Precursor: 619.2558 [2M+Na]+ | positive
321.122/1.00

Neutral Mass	298.1329
Formula	C14H19FN2O4
Fragments	321.122 C14H19FN2NaO4+
Instrument	Bruker timsTOF Pro 2
Collision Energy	40 eV
Ccs	232.1
